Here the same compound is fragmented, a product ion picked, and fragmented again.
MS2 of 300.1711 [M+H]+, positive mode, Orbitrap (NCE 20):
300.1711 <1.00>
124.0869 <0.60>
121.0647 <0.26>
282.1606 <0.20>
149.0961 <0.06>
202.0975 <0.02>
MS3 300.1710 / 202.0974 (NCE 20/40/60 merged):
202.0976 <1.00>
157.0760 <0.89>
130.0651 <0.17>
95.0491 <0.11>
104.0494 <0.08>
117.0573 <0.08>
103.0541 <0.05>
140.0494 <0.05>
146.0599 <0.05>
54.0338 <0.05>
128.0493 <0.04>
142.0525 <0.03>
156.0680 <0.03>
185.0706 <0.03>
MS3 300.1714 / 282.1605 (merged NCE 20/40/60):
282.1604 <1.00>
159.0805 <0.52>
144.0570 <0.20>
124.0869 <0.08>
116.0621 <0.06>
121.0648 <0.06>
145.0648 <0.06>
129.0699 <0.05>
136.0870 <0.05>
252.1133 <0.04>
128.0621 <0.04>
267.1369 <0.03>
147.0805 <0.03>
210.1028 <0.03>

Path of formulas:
C17H22N3O2+, minus H2O gives C17H20N3O+
formula	C17H21N3O2
smiles	C1CC1c1cc(NC(=O)C(C)Cc2ccc(OC)cc2)n[nH]1
